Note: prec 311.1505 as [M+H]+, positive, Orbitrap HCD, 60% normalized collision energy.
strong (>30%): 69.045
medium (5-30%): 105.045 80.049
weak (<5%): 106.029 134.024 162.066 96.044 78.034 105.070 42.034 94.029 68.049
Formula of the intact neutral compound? C17H18N4O2. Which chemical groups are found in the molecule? amide, benzene ring. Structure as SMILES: Cc1cc(C)cc(NC(=O)c2cccn2Cc2noc(C)n2)c1. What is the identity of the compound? N-(3,5-dimethylphenyl)-1-[(5-methyl-1,2,4-oxadiazol-3-yl)methyl]-1H-pyrrole-2-carboxamide.
